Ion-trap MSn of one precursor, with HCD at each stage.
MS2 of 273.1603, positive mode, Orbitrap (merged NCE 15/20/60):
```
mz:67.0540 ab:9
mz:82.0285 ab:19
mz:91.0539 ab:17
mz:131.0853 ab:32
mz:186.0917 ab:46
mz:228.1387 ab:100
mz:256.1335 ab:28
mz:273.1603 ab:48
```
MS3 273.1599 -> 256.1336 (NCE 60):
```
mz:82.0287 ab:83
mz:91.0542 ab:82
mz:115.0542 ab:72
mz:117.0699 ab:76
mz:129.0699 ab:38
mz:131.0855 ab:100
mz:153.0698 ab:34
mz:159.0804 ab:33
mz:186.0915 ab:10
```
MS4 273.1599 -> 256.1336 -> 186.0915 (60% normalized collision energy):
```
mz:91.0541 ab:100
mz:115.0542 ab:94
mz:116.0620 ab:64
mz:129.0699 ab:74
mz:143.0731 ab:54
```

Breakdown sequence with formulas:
C16H21N2O2+ -(H3N)-> C16H18NO2+ -(C4H6O)-> C12H12NO+
1. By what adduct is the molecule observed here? [M+H-H2O]+
2. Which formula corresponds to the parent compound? C16H22N2O3
3. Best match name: Phthoxazolin
4. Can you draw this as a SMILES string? CC(=CC=CC=CCc1cnco1)C(O)C(C)(C)C(N)=O
